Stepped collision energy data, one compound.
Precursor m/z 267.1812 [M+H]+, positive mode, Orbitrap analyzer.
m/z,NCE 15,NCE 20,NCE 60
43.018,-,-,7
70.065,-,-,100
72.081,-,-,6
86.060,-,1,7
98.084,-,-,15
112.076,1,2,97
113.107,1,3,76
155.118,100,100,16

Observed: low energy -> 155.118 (C8H15N2O+) base peak; high energy -> 70.065 (C4H8N+) base peak.
1. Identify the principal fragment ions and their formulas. 155.118 C8H15N2O+, 113.107 C6H13N2+, 112.076 C6H10NO+, 98.084 C5H10N2+, 70.065 C4H8N+
2. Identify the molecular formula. C13H22N4O2
3. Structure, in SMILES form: CC(=O)N1CCN(C(C)c2nc(C(C)C)no2)CC1
